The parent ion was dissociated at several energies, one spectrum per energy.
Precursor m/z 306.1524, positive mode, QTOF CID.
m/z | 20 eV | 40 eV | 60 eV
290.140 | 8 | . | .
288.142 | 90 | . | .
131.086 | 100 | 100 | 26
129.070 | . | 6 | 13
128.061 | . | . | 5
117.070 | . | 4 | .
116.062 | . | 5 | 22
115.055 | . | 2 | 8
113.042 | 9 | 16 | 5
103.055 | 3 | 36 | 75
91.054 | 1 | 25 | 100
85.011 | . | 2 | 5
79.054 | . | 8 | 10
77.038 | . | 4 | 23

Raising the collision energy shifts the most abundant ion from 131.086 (C10H11+) to 91.054 (C7H7+).
Question: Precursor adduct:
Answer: [M+H]+
Question: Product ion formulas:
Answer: 288.142 C17H22NOS+; 131.086 C10H11+; 129.070 C10H9+; 116.062 C9H8+; 113.042 C6H9S+; 103.055 C8H7+; 91.054 C7H7+; 79.054 C6H7+
Question: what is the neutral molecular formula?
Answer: C17H23NO2S
Question: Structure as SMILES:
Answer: O=C(NCC1(O)CCSCC1)C1(c2ccccc2)CCC1
